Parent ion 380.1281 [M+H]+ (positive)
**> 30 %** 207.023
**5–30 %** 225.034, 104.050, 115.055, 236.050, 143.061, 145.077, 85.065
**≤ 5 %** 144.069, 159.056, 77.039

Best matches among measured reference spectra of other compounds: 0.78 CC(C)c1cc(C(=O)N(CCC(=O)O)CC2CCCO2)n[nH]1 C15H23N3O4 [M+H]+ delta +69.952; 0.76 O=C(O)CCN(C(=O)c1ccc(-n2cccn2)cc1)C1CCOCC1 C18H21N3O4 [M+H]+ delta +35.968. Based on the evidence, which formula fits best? C17H21N3O5S. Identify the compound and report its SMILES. O=C(O)CCN(C1CCOCC1)S(=O)(=O)c1cnn(-c2ccccc2)c1. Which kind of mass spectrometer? Bruker timsTOF Pro 2. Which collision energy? 40 eV. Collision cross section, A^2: 187.3.
